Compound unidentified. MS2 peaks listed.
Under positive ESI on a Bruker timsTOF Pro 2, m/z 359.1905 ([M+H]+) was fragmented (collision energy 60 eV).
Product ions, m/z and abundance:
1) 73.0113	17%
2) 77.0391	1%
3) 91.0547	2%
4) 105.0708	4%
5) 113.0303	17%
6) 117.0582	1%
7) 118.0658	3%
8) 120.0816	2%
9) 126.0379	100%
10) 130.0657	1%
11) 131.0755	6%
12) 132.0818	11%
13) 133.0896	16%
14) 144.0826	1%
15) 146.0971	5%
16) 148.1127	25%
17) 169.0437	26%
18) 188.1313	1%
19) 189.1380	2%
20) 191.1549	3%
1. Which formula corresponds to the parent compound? C19H26N4OS
2. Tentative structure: Cc1ccc(C)c(N2CCN(C(=O)NCCc3ncc(C)s3)CC2)c1
